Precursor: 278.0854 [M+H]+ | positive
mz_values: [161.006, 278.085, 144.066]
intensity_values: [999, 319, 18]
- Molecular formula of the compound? C14H15NO3S
- Proposed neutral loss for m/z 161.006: C5H11NO2
- Identity: rac-(3R,4R)-1-(1-benzothiophene-3-carbonyl)-4-methoxypyrrolidin-3-ol
- Structure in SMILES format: COC1CN(C(=O)c2csc3ccccc23)CC1O
- Instrument: Bruker timsTOF Pro 2
- Which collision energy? 20 eV
